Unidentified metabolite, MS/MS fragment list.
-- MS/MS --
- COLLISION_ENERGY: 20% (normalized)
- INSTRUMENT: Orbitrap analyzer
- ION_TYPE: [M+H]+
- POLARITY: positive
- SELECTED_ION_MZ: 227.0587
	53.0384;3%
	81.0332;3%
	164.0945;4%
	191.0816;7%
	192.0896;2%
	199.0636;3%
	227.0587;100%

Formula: C10H11ClN2O2
Smiles: Cc1c(C)n2c(CCl)c(C)c(=O)n2c1=O
Name: Monochlorobimane
